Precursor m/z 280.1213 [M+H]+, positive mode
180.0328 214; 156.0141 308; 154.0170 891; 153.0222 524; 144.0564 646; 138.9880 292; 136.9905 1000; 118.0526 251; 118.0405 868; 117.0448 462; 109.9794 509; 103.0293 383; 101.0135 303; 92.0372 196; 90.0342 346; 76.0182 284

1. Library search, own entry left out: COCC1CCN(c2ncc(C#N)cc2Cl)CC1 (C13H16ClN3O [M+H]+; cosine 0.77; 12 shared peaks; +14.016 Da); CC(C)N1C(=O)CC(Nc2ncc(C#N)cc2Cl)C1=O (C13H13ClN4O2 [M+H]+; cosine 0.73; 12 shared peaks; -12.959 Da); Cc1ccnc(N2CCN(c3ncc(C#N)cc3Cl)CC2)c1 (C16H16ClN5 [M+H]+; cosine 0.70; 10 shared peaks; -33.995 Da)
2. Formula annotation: C14H18ClN3O
3. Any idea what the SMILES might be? C1CN(c2ncc(C#N)cc2Cl)C(CC(C)C)CO1
4. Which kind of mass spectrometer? Bruker timsTOF Pro 2
5. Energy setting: 60 eV
6. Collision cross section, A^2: 163.2
